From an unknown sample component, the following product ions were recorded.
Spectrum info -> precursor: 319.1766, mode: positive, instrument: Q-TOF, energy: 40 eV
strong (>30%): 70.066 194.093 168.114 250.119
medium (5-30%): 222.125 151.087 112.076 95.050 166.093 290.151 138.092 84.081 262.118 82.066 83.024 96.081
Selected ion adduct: [M+H]+
Molecule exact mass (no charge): 318.1692
Best-matching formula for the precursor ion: C16H23N4O3+
Assign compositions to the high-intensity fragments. 250.119 C12H16N3O3+, 222.125 C11H16N3O2+, 194.093 C9H12N3O2+, 168.114 C8H14N3O+, 151.087 C8H11N2O+, 112.076 C6H10NO+, 95.050 C6H7O+, 70.066 C4H8N+
What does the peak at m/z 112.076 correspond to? C6H10NO+
Neutral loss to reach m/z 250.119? C4H7N
Characteristic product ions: 84.081 = tetrahydropyridinium (piperidine type), 70.066 = pyrrolinium (proline/pyrrolidine immonium)
Which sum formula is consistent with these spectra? C16H22N4O3
RDBE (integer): 8
Anyone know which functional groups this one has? amide; lactam; piperidine
2D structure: Cc1noc(C2CCN(C(=O)C3CC(=O)N(C4CC4)C3)CC2)n1
